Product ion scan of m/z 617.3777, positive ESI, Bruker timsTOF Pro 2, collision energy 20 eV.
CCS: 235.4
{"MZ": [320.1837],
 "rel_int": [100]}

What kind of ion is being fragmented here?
[2M+Na]+
Which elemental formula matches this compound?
C16H27NO4
